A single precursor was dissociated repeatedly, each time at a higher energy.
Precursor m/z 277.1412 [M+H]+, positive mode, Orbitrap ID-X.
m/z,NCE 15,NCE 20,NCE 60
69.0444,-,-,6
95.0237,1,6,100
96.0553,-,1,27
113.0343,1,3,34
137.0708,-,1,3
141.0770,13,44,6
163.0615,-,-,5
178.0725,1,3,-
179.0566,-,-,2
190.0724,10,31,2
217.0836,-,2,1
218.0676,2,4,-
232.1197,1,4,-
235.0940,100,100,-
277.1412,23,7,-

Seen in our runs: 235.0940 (C9H11N6O2+) tops the low-energy scan, 95.0237 (C4H3N2O+) tops the high-energy scan.
1. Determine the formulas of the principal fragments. 235.0940 C9H11N6O2+, 190.0724 C8H8N5O+, 141.0770 C5H9N4O+, 96.0553 C4H6N3+, 95.0237 C4H3N2O+
2. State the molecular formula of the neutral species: C12H16N6O2
3. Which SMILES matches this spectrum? c1nn(CC(N)=O)cc1NC(=O)c1ccnn1C(C)C
